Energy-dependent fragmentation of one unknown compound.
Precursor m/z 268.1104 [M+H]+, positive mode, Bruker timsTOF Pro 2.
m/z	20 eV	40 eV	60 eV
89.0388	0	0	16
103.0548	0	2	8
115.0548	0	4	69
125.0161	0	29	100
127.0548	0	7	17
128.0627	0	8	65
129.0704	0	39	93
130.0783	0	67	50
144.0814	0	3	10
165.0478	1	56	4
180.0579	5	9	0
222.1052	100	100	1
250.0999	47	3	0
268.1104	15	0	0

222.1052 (C13H17ClN+) is most intense at low collision energy but is overtaken by 125.0161 (C7H6Cl+) at high collision energy.
Q: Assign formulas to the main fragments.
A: 250.0999 C14H17ClNO+; 222.1052 C13H17ClN+; 165.0478 C10H10Cl+; 144.0814 C10H10N+; 130.0783 C10H10+; 129.0704 C10H9+; 128.0627 C10H8+; 127.0548 C10H7+
Q: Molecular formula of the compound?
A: C14H18ClNO2
Q: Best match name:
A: 1-[3-(4-chlorophenyl)pyrrolidin-1-yl]-2-hydroxy-2-methylpropan-1-one
Q: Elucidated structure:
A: CC(C)(O)C(=O)N1CCC(c2ccc(Cl)cc2)C1
